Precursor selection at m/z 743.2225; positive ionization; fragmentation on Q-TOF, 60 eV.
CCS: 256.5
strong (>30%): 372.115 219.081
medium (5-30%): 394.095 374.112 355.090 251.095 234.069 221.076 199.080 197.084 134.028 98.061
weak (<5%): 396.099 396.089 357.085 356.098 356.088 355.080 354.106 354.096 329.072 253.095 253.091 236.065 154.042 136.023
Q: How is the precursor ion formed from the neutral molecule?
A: [2M+H]+
Q: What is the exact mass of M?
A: 371.1070
Q: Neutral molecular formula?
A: C16H22ClN3O3S
Q: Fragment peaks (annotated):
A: 372.115 C16H23ClN3O3S+; 134.028 C4H8NO2S+; 98.061 C5H8NO+
Q: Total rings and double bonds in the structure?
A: 7
Q: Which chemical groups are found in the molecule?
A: amide; secondary amine; sulfonamide; benzene ring; piperazine; aryl chloride
Q: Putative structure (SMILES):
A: O=C(CCN1CCCS1(=O)=O)N1CCNCC1c1cccc(Cl)c1
